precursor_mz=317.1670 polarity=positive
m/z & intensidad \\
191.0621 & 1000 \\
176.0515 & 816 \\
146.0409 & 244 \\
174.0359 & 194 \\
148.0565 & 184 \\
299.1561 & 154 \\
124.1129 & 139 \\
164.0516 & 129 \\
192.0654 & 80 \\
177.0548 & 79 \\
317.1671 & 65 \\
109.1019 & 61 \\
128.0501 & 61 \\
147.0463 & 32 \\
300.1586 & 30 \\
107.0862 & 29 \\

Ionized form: [M+H]+
What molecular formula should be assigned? C18H21FN2O2
What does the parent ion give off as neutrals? H2O (water) to 299.1561
Structural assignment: CCC1(O)CCC(NC(=O)c2cnc3c(F)cccc3c2)CC1
Which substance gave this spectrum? N-(4-ethyl-4-hydroxycyclohexyl)-8-fluoroquinoline-3-carboxamide
MS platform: Bruker timsTOF Pro 2
Energy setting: 40 eV
Collision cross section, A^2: 181.9
